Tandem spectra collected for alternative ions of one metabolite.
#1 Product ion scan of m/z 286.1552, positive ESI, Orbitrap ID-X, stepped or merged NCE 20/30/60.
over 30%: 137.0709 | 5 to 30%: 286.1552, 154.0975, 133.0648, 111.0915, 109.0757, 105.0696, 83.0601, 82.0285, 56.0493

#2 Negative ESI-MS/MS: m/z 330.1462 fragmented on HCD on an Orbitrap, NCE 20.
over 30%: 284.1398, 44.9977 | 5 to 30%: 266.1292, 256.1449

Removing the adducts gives 285.1479 from 286.1552 as [M+H]+, 285.1480 from 330.1462 as [M+HCOO]-.
Anyone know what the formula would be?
C16H19N3O2
Fragment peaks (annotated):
from the [M+HCOO]- precursor, 284.1398 C16H18N3O2-; 266.1292 C16H16N3O-; 256.1449 C15H18N3O-
Proposed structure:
CCc1nn(C)cc1C(=O)NC1c2ccccc2CC1O
